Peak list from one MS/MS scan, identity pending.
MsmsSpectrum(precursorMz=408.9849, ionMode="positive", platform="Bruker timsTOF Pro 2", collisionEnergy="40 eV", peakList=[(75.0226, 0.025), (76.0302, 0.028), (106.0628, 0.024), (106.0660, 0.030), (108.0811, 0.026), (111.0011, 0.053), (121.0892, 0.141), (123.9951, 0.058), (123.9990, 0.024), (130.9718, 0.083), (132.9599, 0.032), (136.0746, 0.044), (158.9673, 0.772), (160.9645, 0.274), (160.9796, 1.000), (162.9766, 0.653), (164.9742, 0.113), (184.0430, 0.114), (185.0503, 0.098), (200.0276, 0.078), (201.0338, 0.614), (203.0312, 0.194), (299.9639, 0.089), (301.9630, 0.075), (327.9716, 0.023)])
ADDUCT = [M+H]+
FORMULA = C14H14Cl2N2O4S2
NAME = N3-(2,5-dichlorophenyl)-N1,N1-dimethylbenzene-1,3-disulfonamide
SMILES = CN(C)S(=O)(=O)c1cccc(S(=O)(=O)Nc2cc(Cl)ccc2Cl)c1
